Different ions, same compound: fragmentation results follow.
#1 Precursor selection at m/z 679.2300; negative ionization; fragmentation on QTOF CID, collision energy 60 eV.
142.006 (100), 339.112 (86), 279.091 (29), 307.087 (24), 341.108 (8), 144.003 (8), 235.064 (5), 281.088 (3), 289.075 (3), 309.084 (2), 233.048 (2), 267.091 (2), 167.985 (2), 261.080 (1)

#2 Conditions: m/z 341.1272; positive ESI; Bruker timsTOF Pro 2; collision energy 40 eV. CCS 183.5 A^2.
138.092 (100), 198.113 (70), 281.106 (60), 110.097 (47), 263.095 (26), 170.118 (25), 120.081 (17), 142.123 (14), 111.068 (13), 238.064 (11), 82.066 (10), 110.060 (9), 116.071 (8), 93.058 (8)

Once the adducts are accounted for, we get 340.1186 from 679.2300 as [2M-H]-, 340.1199 from 341.1272 as [M+H]+.
formula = C16H21ClN2O4
fragments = from the [2M-H]- precursor, 339.112 C16H20ClN2O4-; 279.091 C14H16ClN2O2-; 235.064 C12H12ClN2O-; 142.006 C6H5ClNO-
smiles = c1(Cl)ccc(O)c(NC(=O)C2CCN(C(C)C(=O)OC)CC2)c1
